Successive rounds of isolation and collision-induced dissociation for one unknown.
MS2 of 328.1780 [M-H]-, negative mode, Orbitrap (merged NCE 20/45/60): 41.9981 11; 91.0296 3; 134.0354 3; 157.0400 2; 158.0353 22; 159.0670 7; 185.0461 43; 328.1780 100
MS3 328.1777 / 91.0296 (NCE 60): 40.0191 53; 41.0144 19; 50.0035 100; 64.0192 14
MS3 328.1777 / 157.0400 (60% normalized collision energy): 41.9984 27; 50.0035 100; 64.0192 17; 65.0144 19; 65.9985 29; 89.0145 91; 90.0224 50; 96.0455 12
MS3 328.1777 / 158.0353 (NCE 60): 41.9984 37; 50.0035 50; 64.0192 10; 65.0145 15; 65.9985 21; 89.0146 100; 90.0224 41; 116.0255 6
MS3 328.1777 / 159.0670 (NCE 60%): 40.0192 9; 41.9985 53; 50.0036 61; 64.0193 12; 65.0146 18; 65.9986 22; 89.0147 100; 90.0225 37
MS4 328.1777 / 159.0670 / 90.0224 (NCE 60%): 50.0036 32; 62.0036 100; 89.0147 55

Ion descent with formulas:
C17H22N5O2-, minus C12H19N3O2 gives C5H3N2-
C17H22N5O2-, minus C8H17N3O gives C9H5N2O-
C17H22N5O2-, minus C9H15NO2 gives C8H7N4-, minus C3H5N2 gives C5H2N2-
1. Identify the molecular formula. C17H23N5O2
2. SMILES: COCC1(C)CCN(C(=O)Nc2ccc(-n3cccn3)nc2)CC1
